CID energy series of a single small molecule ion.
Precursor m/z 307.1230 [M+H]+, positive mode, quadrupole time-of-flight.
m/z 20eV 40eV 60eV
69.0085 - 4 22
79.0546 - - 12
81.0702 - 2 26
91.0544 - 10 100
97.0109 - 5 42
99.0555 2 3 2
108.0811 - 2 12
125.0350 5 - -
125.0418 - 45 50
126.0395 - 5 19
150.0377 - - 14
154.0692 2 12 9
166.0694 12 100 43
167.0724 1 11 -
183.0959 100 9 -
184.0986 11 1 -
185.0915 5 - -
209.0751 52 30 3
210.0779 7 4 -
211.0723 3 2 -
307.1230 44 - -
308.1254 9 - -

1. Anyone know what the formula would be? C14H18N4O2S
2. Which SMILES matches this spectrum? Cc1nc2c(s1)CCCC2CNC(=O)Nc1nocc1C
